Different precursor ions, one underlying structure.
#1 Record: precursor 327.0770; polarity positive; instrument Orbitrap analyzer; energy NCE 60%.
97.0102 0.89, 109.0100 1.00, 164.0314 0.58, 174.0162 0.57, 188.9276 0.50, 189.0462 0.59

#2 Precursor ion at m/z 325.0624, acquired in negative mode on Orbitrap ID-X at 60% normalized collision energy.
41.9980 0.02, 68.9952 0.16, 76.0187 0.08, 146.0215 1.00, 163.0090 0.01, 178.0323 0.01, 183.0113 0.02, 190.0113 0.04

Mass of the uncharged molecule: 326.0697 from 327.0770 as [M+H]+; 326.0697 from 325.0624 as [M-H]-.
Based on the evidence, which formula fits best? C15H13F3N2OS. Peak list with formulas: from the [M+H]+ precursor, 174.0162 C7H3F3NO+, 109.0100 C6H5S+, 97.0102 C5H5S+. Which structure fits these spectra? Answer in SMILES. c1(C(F)(F)F)ccc(C(=O)NCC2(c3ccsc3)CC2)cn1.
